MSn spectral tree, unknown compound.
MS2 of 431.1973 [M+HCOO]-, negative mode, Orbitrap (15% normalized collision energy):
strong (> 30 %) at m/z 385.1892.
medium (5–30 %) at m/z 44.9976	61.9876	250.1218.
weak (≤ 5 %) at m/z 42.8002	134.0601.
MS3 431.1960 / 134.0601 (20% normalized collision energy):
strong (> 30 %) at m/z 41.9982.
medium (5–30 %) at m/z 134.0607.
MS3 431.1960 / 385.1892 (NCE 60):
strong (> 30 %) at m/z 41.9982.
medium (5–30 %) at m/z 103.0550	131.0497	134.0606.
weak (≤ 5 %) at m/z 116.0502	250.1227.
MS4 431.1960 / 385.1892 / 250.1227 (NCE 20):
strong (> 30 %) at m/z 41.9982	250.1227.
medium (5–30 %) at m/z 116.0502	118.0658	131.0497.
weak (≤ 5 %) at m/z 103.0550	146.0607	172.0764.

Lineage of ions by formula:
C26H27N2O4-, minus CH2O2 gives C25H25N2O2-, minus C8H9NO gives C17H16NO-
Deduce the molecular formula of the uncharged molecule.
C25H26N2O2
Deduced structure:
Cc1ccc(CNC(=O)C(Cc2ccccc2)NC(=O)c2ccc(C)cc2)cc1
